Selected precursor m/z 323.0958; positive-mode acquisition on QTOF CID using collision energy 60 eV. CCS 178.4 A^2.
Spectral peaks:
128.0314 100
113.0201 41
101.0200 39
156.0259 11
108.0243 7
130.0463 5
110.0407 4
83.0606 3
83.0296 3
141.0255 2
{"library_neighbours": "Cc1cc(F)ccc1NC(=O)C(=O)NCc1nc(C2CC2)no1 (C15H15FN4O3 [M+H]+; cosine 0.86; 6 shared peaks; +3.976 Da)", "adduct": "[M+H]+", "candidate_formulas": "C14H12F2N4O3 (+2.4 ppm), C14H20F2O2S2 (+3.9 ppm), C10H20F2O7S (-3.9 ppm), C22H11FN2 (-6.5 ppm), C9H10F4N8O (-8.8 ppm); 70 CHNOPSFCl formulas within 10 ppm", "formula": "C14H12F2N4O3", "smiles": "O=C(NCc1nc(C2CC2)no1)C(=O)Nc1cc(F)cc(F)c1"}
